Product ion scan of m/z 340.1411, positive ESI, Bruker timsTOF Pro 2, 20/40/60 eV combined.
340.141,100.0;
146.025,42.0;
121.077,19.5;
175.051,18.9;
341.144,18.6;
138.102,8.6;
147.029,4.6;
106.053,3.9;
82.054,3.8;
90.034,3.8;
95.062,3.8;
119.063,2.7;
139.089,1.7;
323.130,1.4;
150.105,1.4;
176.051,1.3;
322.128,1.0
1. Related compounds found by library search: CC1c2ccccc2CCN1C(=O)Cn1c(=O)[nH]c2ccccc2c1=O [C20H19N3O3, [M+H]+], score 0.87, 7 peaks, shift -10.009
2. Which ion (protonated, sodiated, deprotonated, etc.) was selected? [M+H]+
3. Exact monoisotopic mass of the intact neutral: 339.1331
4. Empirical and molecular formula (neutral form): C17H17N5O3
5. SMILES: O=C(Cn1c(=O)[nH]c2ccccc2c1=O)NC1CCc2nccn2C1
